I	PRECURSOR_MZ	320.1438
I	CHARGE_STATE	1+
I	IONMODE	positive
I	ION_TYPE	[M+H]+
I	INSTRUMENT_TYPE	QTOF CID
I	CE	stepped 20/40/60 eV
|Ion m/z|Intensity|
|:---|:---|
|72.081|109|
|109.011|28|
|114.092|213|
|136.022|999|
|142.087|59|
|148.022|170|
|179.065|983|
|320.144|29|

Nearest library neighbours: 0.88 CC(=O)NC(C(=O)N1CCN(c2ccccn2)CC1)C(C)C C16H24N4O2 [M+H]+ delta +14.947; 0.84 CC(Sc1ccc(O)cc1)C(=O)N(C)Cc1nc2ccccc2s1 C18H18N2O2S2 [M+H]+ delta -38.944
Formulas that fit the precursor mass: C16H21N3O2S (+3.4 ppm), C13H25ClF3NS (+5.3 ppm), C13H22F5NS (-8.7 ppm); 43 CHNOPSFCl formulas within 10 ppm
Based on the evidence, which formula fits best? C16H21N3O2S
Identify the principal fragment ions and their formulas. 179.065 C9H11N2S+; 148.022 C8H6NS+; 136.022 C7H6NS+; 114.092 C6H12NO+; 72.081 C4H10N+
Output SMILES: CC(=O)NC(C(=O)N(C)Cc1nc2ccccc2s1)C(C)C
